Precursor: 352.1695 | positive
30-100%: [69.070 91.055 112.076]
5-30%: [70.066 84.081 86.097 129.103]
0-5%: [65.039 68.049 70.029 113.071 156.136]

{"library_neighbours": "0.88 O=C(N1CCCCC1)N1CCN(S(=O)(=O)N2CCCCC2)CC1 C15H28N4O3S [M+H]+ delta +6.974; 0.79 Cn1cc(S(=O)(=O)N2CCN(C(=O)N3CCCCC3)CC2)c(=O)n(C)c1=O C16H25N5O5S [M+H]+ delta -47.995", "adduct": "[M+H]+", "candidate_formulas": "C17H22F5NO (+0.2 ppm), C17H25N3O3S (+1.6 ppm), C14H26FN3O4S (-1.7 ppm), C15H30NO4PS (-3.1 ppm), C13H27ClN5O2P (+8.9 ppm); 49 CHNOPSFCl formulas within 10 ppm", "formula": "C17H25N3O3S", "name": "1-(4-methylbenzenesulfonyl)-4-(piperidine-1-carbonyl)piperazine", "smiles": "Cc1ccc(S(=O)(=O)N2CCN(C(=O)N3CCCCC3)CC2)cc1", "instrument": "Bruker timsTOF Pro 2", "collision_energy": "60 eV", "ccs": "180.5"}
